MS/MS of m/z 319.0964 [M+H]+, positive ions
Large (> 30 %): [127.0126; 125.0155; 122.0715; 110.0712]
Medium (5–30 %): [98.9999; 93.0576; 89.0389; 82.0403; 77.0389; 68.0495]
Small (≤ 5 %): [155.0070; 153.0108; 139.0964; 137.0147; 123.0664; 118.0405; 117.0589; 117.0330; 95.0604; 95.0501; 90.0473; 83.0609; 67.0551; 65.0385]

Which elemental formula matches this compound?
C15H15ClN4O2
Which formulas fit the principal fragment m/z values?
125.0155 C7H6Cl+; 122.0715 C6H8N3+; 110.0712 C5H8N3+; 98.9999 C5H4Cl+; 89.0389 C7H5+; 82.0403 C3H4N3+; 77.0389 C6H5+; 68.0495 C4H6N+
Structural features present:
amide; benzene ring; aryl chloride
Annotation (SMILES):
O=C(NCc1nnc2n1CCC2)C1Cc2cc(Cl)ccc2O1
Instrument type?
Bruker timsTOF Pro 2
Energy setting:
60 eV
CCS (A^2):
174.4
